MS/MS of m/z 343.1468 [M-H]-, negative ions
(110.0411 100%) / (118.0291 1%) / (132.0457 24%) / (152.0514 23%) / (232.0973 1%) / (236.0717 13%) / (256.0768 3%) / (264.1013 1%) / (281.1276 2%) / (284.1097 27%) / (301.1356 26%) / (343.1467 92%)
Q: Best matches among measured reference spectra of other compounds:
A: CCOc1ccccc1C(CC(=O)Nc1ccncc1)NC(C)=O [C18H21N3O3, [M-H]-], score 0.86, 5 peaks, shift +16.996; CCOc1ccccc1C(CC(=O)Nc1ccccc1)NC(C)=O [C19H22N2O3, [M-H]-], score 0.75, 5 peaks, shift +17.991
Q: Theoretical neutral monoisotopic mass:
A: 344.1536
Q: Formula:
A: C19H21FN2O3
Q: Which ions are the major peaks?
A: 301.1356 C17H18FN2O2-, 284.1097 C17H15FNO2-, 152.0514 C8H7FNO-, 132.0457 C8H6NO-, 110.0411 C6H5FN-
Q: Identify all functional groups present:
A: amide; benzene ring; aryl fluoride
Q: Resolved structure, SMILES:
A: CCOc1ccccc1C(CC(=O)Nc1ccccc1F)NC(C)=O
Q: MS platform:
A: Bruker timsTOF Pro 2
Q: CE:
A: 20 eV
Q: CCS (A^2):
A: 183.1
